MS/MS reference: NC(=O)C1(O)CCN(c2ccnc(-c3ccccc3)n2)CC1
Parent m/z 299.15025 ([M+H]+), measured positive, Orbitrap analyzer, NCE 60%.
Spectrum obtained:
54.03393, 2 C3H4N+; 55.01790, 2 C3H3O+; 81.04477, 2 C4H5N2+; 83.04922, 2 C5H7O+; 84.04445, 2 C4H6NO+; 109.07608, 3 C6H9N2+; 124.07574, 4; 151.08678, 8; 155.06045, 10 C10H7N2+; 172.08714, 13 C10H10N3+; 184.08722, 100 C11H10N3+; 254.12903, 85 C15H16N3O+
